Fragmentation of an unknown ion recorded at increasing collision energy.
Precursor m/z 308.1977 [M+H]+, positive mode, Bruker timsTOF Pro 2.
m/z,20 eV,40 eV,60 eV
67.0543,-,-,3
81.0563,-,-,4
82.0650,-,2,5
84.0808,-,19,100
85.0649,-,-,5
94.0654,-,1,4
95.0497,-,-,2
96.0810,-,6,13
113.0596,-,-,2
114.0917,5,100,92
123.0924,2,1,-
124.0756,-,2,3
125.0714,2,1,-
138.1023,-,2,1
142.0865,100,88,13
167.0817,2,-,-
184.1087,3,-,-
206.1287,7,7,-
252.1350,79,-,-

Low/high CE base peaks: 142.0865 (C7H12NO2+) / 84.0808 (C5H10N+).
Question: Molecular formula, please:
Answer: C16H25N3O3
Question: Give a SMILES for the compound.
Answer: CC(C)(C)OC(=O)C1(C)CCCN1Cc1noc(C2CC2)n1
